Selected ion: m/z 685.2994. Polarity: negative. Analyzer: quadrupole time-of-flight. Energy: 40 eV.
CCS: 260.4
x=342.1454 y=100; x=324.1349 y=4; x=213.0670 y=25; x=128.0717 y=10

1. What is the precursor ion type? [2M-H]-
2. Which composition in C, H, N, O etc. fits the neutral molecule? C18H21N3O4
3. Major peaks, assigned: 342.1454 C18H20N3O4-, 213.0670 C12H9N2O2-, 128.0717 C6H10NO2-
4. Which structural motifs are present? carboxylic acid, amide, benzene ring, pyrimidine
5. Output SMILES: O=C(CCCc1nc2ccccc2c(=O)[nH]1)NC1(C(=O)O)CCCC1
